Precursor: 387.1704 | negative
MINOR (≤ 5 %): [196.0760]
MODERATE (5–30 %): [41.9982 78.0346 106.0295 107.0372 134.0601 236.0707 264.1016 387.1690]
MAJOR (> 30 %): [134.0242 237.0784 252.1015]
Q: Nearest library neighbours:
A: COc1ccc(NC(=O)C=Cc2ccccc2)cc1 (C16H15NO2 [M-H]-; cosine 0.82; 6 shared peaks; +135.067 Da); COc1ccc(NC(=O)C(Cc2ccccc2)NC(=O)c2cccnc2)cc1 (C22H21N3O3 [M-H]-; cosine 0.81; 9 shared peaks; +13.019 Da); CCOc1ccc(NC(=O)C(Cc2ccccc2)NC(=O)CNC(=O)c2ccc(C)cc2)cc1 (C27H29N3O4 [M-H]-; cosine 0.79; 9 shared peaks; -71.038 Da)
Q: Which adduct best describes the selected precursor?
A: [M-H]-
Q: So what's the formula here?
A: C24H24N2O3
Q: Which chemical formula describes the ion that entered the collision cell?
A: C24H23N2O3-
Q: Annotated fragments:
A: 252.1015 C16H14NO2-, 237.0784 C15H11NO2-, 134.0242 C7H4NO2-
Q: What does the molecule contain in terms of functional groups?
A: amide, methoxy, benzene ring
Q: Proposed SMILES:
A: COc1ccc(NC(=O)C(Cc2ccccc2)NC(=O)c2ccc(C)cc2)cc1
Q: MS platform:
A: Orbitrap ID-X, MSn scans merged into one pseudo-MS2
Q: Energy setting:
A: NCE 20/30/40/60 merged
